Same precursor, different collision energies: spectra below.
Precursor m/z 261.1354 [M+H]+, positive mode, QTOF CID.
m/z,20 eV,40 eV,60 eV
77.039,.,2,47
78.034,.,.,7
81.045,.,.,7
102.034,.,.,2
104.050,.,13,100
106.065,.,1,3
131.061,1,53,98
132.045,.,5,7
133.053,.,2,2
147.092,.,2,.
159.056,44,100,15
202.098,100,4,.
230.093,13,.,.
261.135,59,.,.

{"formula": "C13H16N4O2", "smiles": "c1(C)c(C(=O)NC(C)C(=O)NC)ccc2cncn12"}
